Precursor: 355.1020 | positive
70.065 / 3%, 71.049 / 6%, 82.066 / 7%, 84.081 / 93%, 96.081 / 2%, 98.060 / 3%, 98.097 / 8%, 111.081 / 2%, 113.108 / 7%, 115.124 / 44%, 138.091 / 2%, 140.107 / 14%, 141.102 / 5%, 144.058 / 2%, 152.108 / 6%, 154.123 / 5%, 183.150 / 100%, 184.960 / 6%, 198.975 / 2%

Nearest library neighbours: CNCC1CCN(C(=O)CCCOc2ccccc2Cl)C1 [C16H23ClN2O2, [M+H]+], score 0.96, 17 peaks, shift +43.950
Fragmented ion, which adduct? [M+H]+
Uncharged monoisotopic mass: 354.0943
From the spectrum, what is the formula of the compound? C16H23BrN2O2
Fragment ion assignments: 184.960 C7H6BrO+, 183.150 C10H19N2O+, 140.107 C8H14NO+, 115.124 C6H15N2+, 113.108 C6H13N2+, 98.097 C6H12N+, 84.081 C5H10N+, 82.066 C5H8N+
Enter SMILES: CNCC1CCN(C(=O)CCCOc2ccccc2Br)C1
Instrument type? Bruker timsTOF Pro 2
CE: 40 eV
Collision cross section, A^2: 164.3
